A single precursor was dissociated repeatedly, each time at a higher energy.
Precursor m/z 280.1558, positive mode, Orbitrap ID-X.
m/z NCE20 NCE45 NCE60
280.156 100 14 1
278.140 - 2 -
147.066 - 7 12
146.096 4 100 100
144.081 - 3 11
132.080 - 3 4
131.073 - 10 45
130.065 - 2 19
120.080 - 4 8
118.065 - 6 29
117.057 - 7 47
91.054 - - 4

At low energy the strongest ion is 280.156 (C16H18N5+), but at high energy 146.096 (C10H12N+) outgrows it.
Which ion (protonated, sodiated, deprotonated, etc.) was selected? [M+H]+
Assigned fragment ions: 147.066 C7H7N4+, 146.096 C10H12N+, 144.081 C10H10N+, 131.073 C9H9N+, 130.065 C9H8N+, 118.065 C8H8N+, 117.057 C8H7N+
Formula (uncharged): C16H17N5
Give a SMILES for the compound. c1ccc(C2CCN(c3ncnc4[nH]ccc34)CC2)nc1
